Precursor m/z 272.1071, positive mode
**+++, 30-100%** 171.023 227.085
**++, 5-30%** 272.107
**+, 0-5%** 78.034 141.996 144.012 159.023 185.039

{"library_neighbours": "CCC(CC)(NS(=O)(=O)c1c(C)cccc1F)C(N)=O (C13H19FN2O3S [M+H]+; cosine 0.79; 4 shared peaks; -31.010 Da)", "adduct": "[M+H]+", "neutral_mass": "271.0991", "formula": "C11H17N3O3S", "fragments": "227.085 C10H15N2O2S+, 171.023 C6H7N2O2S+, 141.996 C5H4NO2S+", "groups": "amide, sulfonamide, pyridine", "smiles": "NC(=O)C(NS(=O)(=O)c1cccnc1)C(C)CC", "name": "3-methyl-2-(pyridine-3-sulfonamido)pentanamide", "instrument": "Bruker timsTOF Pro 2", "collision_energy": "20 eV", "ccs": "163.0"}
